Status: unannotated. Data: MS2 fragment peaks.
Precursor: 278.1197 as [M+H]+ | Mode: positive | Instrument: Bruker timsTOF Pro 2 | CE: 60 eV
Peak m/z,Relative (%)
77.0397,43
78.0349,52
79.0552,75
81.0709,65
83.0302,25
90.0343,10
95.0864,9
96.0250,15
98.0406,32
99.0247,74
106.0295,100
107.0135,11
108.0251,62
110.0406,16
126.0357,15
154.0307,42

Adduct [M+H]+ -> M = 278.1197 - 1.0073 = 277.1124 Da
formula_candidates=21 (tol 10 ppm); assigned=C15H16FNO3; error=+3.6 ppm; rdbe=8
Breaking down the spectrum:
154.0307 C7H5FNO2+, loss of C8H12O
126.0357 C6H5FNO+, loss of C9H12O2
110.0406 C6H5FN+, loss of C9H12O3
108.0251 C6H3FN+, loss of C9H14O3
95.0864 C7H11+, loss of C8H6FNO3
90.0343 C6H4N+, loss of C9H13FO3
81.0709 C6H9+, loss of C9H8FNO3
Bond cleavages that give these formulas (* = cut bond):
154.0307 *Nc1cc(C(=O)O)ccc1F
110.0406 *Nc1cc(*)ccc1F
108.0251 *Nc1cc(*)ccc1F
95.0864 *CC1=CCCCC1
Conclusion: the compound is C1C=C(CC(=O)Nc2cc(C(=O)O)ccc2F)CCC1, formula C15H16FNO3.
